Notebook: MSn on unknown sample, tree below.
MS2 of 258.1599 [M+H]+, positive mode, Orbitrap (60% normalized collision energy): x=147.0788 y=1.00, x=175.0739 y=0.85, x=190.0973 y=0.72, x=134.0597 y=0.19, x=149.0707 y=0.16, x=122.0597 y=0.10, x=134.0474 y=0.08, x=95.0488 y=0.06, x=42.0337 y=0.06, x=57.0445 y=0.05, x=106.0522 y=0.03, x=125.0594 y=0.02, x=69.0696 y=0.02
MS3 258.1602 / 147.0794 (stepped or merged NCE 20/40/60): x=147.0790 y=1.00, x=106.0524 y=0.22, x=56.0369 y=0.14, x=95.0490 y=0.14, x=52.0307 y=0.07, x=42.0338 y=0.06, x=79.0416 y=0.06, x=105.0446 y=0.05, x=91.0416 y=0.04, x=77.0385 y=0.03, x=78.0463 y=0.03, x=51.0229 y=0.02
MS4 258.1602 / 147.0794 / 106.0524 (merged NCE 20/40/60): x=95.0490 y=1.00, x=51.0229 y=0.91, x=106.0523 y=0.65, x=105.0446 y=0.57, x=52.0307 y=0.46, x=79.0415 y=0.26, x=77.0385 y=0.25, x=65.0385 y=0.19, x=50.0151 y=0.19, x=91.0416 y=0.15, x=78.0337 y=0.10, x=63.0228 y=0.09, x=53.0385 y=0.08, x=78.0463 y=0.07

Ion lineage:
C15H20N3O+, minus C7H11O gives C8H9N3+, minus C2H3N gives C6H6N2+
FORMULA: C15H19N3O
SMILES: COc1ccc(-c2nc(C)nn2C2CCCC2)cc1
